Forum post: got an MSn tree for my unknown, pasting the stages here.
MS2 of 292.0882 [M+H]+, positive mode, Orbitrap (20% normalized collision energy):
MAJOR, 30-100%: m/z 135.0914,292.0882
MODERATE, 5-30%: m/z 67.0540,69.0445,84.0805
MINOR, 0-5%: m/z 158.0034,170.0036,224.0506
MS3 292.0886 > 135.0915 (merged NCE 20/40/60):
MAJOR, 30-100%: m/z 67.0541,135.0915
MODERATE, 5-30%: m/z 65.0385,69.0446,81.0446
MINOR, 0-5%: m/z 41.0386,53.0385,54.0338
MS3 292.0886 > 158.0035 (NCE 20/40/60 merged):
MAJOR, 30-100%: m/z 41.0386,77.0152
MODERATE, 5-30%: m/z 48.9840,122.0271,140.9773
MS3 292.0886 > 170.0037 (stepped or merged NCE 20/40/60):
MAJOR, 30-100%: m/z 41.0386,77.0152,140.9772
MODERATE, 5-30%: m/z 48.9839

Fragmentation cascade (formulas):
C11H19ClN3O2S+ -(C3H8ClNO2S)-> C8H11N2+
C11H19ClN3O2S+ -(C8H10N2)-> C3H9ClNO2S+
C11H19ClN3O2S+ -(C7H10N2)-> C4H9ClNO2S+
formula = C11H18ClN3O2S
smiles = O=S(=O)(CCCCl)NC1CC(Cn2cccn2)C1
